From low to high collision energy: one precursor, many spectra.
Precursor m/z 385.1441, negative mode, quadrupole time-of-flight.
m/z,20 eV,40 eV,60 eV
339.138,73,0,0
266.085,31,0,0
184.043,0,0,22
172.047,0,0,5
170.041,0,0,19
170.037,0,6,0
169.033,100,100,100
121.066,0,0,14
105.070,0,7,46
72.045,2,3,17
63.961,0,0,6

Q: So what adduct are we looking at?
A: [M+HCOO]-
Q: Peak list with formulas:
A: 339.138 C16H23N2O4S-; 266.085 C13H16NO3S-; 184.043 C8H10NO2S-; 170.041 C8H10O2S-; 169.033 C8H9O2S-; 121.066 C8H9O-; 105.070 C8H9-; 72.045 C3H6NO-
Q: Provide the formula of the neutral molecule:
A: C16H24N2O4S
Q: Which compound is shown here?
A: 2-[1-(2-ethylbenzenesulfonyl)-3-hydroxypiperidin-3-yl]-N-methylacetamide
Q: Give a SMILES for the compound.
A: CCc1ccccc1S(=O)(=O)N1CCCC(O)(CC(=O)NC)C1
